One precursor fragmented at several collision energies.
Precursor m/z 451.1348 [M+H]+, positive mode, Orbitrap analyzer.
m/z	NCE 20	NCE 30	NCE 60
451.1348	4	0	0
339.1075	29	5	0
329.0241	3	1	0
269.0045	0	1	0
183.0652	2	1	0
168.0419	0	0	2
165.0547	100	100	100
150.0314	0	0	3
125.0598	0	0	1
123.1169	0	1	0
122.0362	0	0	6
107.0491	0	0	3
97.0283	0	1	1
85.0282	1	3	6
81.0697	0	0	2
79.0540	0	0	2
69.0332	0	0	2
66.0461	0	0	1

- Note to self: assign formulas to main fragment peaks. 339.1075 C16H19O8+, 165.0547 C9H9O3+
- Identify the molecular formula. C20H22N2O10
- Assign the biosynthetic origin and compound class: Carbohydrates / Nucleosides / Pyrimidine nucleos(t)ides
- Can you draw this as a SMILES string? COc1cc(O)cc(C)c1C(=O)OC1C(CO)OC(n2ccc(=O)[nH]c2=O)C1OC(C)=O
- Molecule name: kipukasin B
- List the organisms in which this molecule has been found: Aspergillus versicolor
